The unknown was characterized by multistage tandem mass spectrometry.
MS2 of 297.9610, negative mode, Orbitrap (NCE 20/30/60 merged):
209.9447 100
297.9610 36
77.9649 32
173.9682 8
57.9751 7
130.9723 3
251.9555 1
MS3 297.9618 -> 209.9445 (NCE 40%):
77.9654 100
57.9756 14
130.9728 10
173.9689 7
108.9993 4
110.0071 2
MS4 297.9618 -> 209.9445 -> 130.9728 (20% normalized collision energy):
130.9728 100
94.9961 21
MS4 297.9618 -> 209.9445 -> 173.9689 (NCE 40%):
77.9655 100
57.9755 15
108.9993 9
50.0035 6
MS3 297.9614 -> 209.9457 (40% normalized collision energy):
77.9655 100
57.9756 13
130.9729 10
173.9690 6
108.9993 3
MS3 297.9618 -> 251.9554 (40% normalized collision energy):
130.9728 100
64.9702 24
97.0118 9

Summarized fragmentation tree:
C8H9ClNO5S2- -(C3H4O3)-> C5H5ClNO2S2- -(HNO2S)-> C5H4ClS-
C8H9ClNO5S2- -(C3H4O3)-> C5H5ClNO2S2- -(ClH)-> C5H4NO2S2-
C8H9ClNO5S2- -(CH2O2)-> C7H7ClNO3S2-
1. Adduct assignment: [M-H]-
2. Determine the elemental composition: C8H10ClNO5S2
3. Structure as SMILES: c1c(S(=O)(=O)NCC(O)C(=O)O)sc(Cl)c1C
